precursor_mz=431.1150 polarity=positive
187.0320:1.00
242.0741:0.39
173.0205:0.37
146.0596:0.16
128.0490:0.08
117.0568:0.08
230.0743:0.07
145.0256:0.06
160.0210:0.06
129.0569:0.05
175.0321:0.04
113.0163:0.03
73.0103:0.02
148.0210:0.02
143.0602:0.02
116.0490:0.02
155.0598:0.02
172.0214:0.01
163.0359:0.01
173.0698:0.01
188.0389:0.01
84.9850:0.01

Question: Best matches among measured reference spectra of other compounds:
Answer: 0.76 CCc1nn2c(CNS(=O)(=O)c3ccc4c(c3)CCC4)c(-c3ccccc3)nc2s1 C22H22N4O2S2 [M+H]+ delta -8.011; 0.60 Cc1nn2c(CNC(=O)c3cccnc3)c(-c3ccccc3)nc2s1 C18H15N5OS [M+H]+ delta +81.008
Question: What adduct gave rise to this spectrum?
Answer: [M+H]+
Question: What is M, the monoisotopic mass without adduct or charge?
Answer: 430.1075
Question: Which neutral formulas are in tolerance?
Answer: C21H17F3N4OS (+0.5 ppm), C25H19ClN2O3 (-1.6 ppm), C10H20ClF5N8OS (-2.8 ppm), C20H21F3O5S (+3.6 ppm); 137 CHNOPSFCl formulas within 5 ppm
Question: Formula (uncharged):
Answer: C21H17F3N4OS
Question: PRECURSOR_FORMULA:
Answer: C21H18F3N4OS+
Question: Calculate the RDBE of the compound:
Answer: 14
Question: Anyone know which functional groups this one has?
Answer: amide; benzene ring; imidazole; trifluoromethyl
Question: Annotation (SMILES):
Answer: CCc1nn2c(CNC(=O)c3ccc(C(F)(F)F)cc3)c(-c3ccccc3)nc2s1
Question: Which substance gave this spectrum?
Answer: N-({2-ETHYL-6-PHENYLIMIDAZO[2,1-B][1,3,4]THIADIAZOL-5-YL}METHYL)-4-(TRIFLUOROMETHYL)BENZAMIDE
Question: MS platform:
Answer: Orbitrap ID-X
Question: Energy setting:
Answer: NCE 60
